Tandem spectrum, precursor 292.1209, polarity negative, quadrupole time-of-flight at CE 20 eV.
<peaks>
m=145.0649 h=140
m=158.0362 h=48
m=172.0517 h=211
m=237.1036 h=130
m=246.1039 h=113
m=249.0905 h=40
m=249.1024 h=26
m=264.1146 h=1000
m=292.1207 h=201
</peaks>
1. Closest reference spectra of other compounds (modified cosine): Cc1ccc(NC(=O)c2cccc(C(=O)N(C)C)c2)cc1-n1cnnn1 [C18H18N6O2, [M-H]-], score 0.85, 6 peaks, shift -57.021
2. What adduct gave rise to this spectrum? [M-H]-
3. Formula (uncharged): C16H15N5O
4. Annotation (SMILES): Cc1cccc(C(=O)Nc2cccc(-n3cnnn3)c2C)c1
